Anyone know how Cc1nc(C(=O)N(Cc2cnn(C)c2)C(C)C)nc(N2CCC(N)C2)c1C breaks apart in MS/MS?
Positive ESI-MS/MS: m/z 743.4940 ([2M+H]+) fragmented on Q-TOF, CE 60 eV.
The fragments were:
95.061=100 [C5H7N2+]  203.128=3 [C11H15N4+]
209.139=15  233.141=11 [C12H17N4O+]
259.154=9 [C14H19N4O+]  276.182=90 [C14H22N5O+]
372.253=63 [C19H30N7O+]
Collision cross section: 268.6
